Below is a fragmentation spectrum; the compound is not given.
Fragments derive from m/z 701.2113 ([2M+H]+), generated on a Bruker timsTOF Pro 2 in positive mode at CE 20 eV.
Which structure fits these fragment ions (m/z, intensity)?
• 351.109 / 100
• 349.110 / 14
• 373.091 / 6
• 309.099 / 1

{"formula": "C18H14N4O4", "smiles": "Cn1c(=O)oc2c(C(=O)Nc3cccc(-c4noc(C)n4)c3)cccc21"}
